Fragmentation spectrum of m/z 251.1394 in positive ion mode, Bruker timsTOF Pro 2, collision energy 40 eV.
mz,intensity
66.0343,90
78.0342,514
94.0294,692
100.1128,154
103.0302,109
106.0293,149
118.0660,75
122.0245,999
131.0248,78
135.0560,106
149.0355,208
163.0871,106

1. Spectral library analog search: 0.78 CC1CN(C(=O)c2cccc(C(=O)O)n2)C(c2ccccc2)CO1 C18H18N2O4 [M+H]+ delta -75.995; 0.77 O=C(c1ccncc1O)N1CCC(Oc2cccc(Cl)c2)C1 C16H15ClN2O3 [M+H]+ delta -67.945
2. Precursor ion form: [M+H]+
3. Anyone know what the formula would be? C13H18N2O3
4. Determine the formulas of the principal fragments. 149.0355 C7H5N2O2+; 122.0245 C6H4NO2+; 100.1128 C6H14N+; 94.0294 C5H4NO+; 78.0342 C5H4N+
5. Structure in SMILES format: n1c(C(=O)O)cccc1C(=O)N(CCC)CCC
6. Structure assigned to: 6-(dipropylcarbamoyl)pyridine-2-carboxylic acid
